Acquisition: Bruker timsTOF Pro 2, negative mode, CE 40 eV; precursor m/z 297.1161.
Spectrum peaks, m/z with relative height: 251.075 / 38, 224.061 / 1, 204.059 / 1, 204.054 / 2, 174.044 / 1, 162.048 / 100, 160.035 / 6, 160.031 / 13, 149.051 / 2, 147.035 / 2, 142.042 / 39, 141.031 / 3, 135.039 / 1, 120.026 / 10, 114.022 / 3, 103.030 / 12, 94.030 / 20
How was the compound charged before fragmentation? [M-H]-
Based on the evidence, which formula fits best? C16H15FN4O
Suggested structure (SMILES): CCOc1ncccc1CNc1ncnc2c(F)cccc12
